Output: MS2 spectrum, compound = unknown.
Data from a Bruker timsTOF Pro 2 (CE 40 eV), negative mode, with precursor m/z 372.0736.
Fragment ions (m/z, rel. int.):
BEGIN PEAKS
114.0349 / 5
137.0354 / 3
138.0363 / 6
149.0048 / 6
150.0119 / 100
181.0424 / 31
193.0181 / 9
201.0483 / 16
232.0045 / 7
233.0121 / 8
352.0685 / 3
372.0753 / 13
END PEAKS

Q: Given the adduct [M-H]-, what is the neutral mass? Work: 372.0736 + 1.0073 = 373.0809 Da.
Elemental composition C16H15ClF3N3O2 (+1.0 ppm, RDBE 9), picked from 138 formulas within 10 ppm.
Assigned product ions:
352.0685 C16H13ClF2N3O2-, loss of hydrogen fluoride (FH)
233.0121 C11H6ClN2O2-, loss of C5H8F3N
232.0045 C11H5ClN2O2-, loss of C5H9F3N
201.0483 C8H7F2N2O2-, loss of C8H7ClFN
138.0363 C7H5FNO-, loss of C9H9ClF2N2O
114.0349 C8H4N-, loss of C8H10ClF3N2O2
The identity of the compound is C(F)(F)(F)CN1CCCC(NC(=O)c2cc3cc(Cl)ccc3[nH]2)C1=O, formula C16H15ClF3N3O2.
